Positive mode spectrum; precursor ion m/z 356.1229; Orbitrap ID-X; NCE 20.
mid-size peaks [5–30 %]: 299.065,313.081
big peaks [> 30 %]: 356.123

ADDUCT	[M+H]+
NEUTRAL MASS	355.1155
FORMULA	C19H18FN3OS
FRAGMENTS	313.081 C17H14FN2OS+, 299.065 C16H12FN2OS+
GROUPS	ketone; tertiary amine; benzene ring; pyridine; thiophene; aryl fluoride
SMILES	CCN1CCc2nc3sc(C(=O)c4ccc(F)cc4)c(N)c3cc2C1
